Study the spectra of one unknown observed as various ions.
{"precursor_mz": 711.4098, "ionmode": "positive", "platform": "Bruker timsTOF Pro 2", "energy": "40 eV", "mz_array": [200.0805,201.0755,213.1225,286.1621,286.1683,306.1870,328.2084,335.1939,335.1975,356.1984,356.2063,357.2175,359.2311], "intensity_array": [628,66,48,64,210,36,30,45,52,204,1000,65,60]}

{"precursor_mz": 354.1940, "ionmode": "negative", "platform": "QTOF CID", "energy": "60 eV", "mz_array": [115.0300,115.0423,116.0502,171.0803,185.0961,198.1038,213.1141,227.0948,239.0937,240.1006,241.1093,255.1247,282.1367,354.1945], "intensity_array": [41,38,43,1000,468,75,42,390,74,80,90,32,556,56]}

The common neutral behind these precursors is 355.2013 from 711.4098 as [2M+H]+, 355.2013 from 354.1940 as [M-H]-.
FORMULA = C19H25N5O2
FRAGMENTS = from the [2M+H]+ precursor, 356.2063 C19H26N5O2+, 286.1683 C15H20N5O+, 201.0755 C10H9N4O+, 200.0805 C11H10N3O+
SMILES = CCc1nc(-c2ccc(C(=O)N3CCN(C(=O)C(C)C)CC3)cc2)n[nH]1
